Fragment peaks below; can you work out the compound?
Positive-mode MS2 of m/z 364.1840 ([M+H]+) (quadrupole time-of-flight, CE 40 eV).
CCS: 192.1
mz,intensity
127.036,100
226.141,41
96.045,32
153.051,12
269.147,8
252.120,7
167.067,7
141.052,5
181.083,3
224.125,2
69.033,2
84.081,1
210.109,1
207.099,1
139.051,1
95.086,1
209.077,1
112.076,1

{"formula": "C19H23F2N3O2", "smiles": "Cc1ocnc1CNC(=O)N1CCC(CCc2ccc(F)cc2F)CC1", "name": "4-[2-(2,4-difluorophenyl)ethyl]-N-[(5-methyl-1,3-oxazol-4-yl)methyl]piperidine-1-carboxamide"}
